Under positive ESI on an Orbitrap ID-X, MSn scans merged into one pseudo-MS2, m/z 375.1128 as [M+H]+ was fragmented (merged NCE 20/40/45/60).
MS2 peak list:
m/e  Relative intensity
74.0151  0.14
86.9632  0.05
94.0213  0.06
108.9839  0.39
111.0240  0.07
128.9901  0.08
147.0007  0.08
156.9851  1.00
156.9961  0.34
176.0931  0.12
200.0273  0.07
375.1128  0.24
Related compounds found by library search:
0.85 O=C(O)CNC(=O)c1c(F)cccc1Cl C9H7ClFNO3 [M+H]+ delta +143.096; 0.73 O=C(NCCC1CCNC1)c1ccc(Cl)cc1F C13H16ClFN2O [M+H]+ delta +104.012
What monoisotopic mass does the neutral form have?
374.1058
What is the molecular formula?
C17H16ClFN6O
Proposed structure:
Cn1cnc2c(N3CCN(C(=O)c4ccc(Cl)cc4F)CC3)ncnc21
